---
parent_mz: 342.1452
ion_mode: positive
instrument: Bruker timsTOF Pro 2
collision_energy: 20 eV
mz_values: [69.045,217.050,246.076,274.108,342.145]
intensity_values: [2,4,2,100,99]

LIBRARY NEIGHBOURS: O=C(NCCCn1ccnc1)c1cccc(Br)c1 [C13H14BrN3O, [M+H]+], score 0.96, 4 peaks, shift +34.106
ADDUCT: [M+H]+
FORMULA: C18H19N3O4
FRAGMENTS: 274.108 C15H16NO4+, 217.050 C12H9O4+
GROUPS: amide; methoxy; benzene ring; imidazole
SMILES: COc1ccc2c(CC(=O)NCCCn3ccnc3)cc(=O)oc2c1
NAME: N-[3-(1H-imidazol-1-yl)propyl]-2-(7-methoxy-2-oxo-2H-chromen-4-yl)acetamide
